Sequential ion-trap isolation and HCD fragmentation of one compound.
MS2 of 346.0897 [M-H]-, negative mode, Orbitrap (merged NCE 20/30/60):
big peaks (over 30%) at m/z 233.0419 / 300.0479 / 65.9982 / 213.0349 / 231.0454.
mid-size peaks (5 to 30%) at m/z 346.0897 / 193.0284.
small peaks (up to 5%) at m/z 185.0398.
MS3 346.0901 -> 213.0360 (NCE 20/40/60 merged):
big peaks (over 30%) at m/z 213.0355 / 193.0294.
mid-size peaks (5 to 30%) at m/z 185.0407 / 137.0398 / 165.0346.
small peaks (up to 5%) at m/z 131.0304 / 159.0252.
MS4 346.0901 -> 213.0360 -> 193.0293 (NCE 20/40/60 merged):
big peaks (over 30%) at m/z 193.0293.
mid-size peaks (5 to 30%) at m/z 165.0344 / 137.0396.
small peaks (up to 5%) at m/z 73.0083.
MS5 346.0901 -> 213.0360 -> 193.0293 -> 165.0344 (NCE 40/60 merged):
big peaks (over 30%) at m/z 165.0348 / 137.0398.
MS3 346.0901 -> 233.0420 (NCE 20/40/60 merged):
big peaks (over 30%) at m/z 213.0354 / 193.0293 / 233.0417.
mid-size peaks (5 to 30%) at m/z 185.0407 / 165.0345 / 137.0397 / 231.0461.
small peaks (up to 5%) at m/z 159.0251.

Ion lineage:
C18H14F2NO4- -(C5H8FNO2)-> C13H6FO2- -(FH)-> C13H5O2- -(CO)-> C12H5O-
C18H14F2NO4- -(C5H7NO2)-> C13H7F2O2-
formula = C18H15F2NO4
class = Neoflavonoids
smiles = CCOC(=O)C1=C(N)Oc2cc(O)ccc2C1c1ccc(F)cc1F
